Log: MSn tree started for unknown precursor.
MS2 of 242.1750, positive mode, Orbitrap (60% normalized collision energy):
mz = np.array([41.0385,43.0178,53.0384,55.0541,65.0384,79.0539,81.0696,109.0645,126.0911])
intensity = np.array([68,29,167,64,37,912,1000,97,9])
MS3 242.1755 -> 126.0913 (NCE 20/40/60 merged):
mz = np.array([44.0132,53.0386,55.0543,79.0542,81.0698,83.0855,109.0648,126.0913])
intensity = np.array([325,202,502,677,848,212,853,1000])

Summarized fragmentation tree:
C13H24NO3+ -(C6H12O2)-> C7H12NO+
{"adduct": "[M+H]+", "formula": "C13H23NO3", "class": "Fatty amides", "smiles": "CC=CC=C(C)C(=O)NC(CO)C(C)(O)CC"}
